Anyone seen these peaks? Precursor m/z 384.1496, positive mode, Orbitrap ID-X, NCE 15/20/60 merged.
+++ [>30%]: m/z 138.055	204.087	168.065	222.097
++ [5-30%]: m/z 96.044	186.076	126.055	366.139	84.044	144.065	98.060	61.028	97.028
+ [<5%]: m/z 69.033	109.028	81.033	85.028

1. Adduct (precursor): [M+H]+
2. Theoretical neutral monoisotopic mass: 383.1428
3. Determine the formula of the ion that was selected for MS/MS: C14H26NO11+
4. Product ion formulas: 204.087 C8H14NO5+, 168.065 C8H10NO3+, 138.055 C7H8NO2+
5. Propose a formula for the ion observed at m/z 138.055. C7H8NO2+
6. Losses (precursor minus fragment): C6H12O6 (a hexose) to 204.087
7. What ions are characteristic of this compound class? 204.087 = HexNAc oxonium
8. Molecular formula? C14H25NO11
9. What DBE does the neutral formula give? 3
10. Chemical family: Organic oxygen compounds > Organooxygen compounds
11. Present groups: amide; alcohol; glycoside
12. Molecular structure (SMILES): C1(OC2C(CO)OC(O)C(NC(C)=O)C2O)OC(CO)C(O)C(O)C1O
13. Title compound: N-acetyllactosamine
